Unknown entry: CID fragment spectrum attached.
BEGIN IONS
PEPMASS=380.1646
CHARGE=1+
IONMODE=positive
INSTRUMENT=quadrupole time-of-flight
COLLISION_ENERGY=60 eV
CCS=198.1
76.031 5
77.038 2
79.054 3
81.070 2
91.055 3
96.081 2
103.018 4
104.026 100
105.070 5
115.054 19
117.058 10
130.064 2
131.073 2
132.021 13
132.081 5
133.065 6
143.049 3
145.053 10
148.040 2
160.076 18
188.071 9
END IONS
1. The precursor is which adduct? [M+H]+
2. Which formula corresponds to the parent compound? C18H25N3O4S
3. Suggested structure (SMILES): CS(=O)(=O)NC1CCCCC1NC(=O)c1ccc(C(=O)NC2CC2)cc1
4. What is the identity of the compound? N1-cyclopropyl-N4-(2-methanesulfonamidocyclohexyl)benzene-1,4-dicarboxamide
